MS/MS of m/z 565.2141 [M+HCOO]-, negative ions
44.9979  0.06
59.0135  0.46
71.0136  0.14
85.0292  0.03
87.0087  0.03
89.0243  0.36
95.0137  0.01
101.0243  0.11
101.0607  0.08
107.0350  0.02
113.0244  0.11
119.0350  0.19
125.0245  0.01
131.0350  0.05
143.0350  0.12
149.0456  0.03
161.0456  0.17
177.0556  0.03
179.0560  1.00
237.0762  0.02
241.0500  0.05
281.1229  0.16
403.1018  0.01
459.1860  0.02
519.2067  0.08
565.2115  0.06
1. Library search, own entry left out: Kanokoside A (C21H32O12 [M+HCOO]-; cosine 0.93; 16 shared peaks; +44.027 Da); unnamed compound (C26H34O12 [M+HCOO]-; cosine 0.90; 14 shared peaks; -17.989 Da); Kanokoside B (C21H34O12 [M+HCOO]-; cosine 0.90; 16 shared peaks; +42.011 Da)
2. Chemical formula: C23H36O13
3. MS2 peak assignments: 179.0560 C6H11O6-, 161.0456 C6H9O5-, 119.0350 C4H7O4-, 89.0243 C3H5O3-, 59.0135 C2H3O2-
4. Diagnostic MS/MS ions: 113.0244 = hexuronic-acid or hexose ring fragment, 59.0135 = acetate or sugar cross-ring ion
5. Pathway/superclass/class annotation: Terpenoids / Monoterpenoids / Iridoids monoterpenoids
6. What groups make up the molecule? ester; alcohol; glycoside
7. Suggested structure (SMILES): CC(=O)OCC1(O)C(O)CC2C(COC3OC(CO)C(O)C(O)C3O)=COC(OC(=O)CC(C)C)C21
8. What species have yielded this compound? Viburnum suspensum
9. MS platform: Orbitrap ID-X
10. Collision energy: stepped or merged NCE 15/20/30/60
